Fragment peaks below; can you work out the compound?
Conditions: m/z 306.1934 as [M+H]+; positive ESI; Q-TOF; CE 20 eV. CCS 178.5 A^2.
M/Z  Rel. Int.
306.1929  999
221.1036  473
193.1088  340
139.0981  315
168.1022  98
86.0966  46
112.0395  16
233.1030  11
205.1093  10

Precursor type [M+H]+; M(neutral) = 306.1934 - 1.0073 = 305.1861 Da.
Mass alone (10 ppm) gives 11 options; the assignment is C15H23N5O2, error +3.1 ppm, RDBE 7.
Here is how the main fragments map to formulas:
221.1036 C10H13N4O2+, loss of C5H11N
193.1088 C9H13N4O+, loss of C6H11NO
168.1022 C9H14NO2+, loss of C6H10N4
139.0981 C6H11N4+, loss of C9H13NO2
86.0966 C5H12N+, loss of C10H12N4O2
Cleavage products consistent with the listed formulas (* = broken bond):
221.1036 *C(=O)CC(*)C(=O)N1CC(C)Cn2ncnc21
168.1022 *C(=O)C1CC(=O)N(CC(C)C)C1
139.0981 *N1CC(C)Cn2ncnc21
86.0966 *CN(*)CC(C)C
Our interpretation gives 4-{6-methyl-4H,5H,6H,7H-[1,2,4]triazolo[1,5-a]pyrimidine-4-carbonyl}-1-(2-methylpropyl)pyrrolidin-2-one (C15H23N5O2): CC(C)CN1CC(C(=O)N2CC(C)Cn3ncnc32)CC1=O
